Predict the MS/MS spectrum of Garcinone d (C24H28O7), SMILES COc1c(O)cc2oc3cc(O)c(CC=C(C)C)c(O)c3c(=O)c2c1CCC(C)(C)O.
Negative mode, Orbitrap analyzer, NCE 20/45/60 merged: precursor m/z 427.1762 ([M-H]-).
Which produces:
{"MZ": [311.0913,325.1072,339.0855,353.1014,369.0963,395.1485,412.1507,427.1742],
 "y": [28,7,36,68,7,15,9,100],
 "ion": ["C18H15O5-","C19H17O5-","C19H15O6-","C20H17O6-","","C23H23O6-","C23H24O7-","C24H27O7-"]}
